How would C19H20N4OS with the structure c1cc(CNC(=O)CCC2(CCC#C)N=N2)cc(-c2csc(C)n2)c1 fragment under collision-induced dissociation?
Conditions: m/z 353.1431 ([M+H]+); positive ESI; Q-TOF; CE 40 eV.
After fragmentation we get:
188.0534, 100% C11H10NS+ | 147.0268, 73% | 103.0546, 5% C8H7+ | 176.0537, 3% C10H10NS+ | 173.0304, 2% C10H7NS+
Ion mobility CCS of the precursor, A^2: 176.0
